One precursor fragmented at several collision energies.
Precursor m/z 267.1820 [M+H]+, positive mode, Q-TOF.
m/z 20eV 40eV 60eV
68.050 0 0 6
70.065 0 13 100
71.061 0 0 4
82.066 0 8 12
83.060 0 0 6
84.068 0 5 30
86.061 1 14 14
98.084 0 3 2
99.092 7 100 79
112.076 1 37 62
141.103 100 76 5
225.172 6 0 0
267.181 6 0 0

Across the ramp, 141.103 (C7H13N2O+) is the base peak at the low end and 70.065 (C4H8N+) at the high end.
- Give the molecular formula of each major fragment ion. 141.103 C7H13N2O+; 112.076 C6H10NO+; 99.092 C5H11N2+; 86.061 C4H8NO+; 84.068 C4H8N2+; 82.066 C5H8N+; 70.065 C4H8N+
- Elemental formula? C13H22N4O2
- Assigned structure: C1CN(Cc2nnc(C(C)(C)C)o2)CCN1C(C)=O
